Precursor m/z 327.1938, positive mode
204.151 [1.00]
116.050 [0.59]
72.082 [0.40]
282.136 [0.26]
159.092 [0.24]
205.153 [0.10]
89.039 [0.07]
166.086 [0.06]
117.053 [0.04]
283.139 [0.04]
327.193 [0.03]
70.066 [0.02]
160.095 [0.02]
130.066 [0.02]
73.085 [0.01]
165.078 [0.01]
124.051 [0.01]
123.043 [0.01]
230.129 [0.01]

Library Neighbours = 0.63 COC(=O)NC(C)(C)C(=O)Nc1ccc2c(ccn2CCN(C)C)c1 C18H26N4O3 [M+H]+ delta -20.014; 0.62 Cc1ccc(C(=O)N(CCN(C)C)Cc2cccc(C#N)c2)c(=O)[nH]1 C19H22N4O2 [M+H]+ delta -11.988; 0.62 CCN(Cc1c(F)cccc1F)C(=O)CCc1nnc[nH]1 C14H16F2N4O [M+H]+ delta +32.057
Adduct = [M+H]+
Formula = C17H22N6O
Fragments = 282.136 C15H16N5O+, 204.151 C12H18N3+, 166.086 C7H10N4O+, 159.092 C10H11N2+, 116.050 C8H6N+, 89.039 C7H5+, 72.082 C4H10N+
Rdbe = 10
Smiles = CN(C)CCN(Cc1ccc(C#N)cc1)C(=O)Nc1cnn(C)c1
Instrument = Bruker timsTOF Pro 2
Collision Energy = 20/40/60 eV combined
Ccs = 188.5
